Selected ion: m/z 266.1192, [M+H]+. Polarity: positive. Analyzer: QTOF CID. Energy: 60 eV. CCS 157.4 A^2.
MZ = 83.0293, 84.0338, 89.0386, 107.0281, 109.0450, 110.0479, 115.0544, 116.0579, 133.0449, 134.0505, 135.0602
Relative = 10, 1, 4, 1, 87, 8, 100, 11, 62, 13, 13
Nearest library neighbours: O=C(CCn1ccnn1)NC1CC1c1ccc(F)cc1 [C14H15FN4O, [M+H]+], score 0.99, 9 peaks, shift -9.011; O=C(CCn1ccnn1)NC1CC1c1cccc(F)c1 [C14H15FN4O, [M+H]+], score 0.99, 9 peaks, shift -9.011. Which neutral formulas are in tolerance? C14H16FNO3 (+1.9 ppm), C11H21Cl2N3 (+2.5 ppm), C8H17FN5O2P (+5.8 ppm), C14H19NO2S (-6.5 ppm), C7H19N7S2 (-9.1 ppm); 17 CHNOPSFCl formulas within 10 ppm. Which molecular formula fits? C14H16FNO3. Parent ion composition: C14H17FNO3+. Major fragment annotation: 135.0602 C9H8F+, 133.0449 C9H6F+, 115.0544 C9H7+, 109.0450 C7H6F+, 89.0386 C7H5+. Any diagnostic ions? 109.0450 = fluorobenzyl. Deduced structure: O=C(O)CCCNC(=O)C1(c2ccccc2F)CC1.
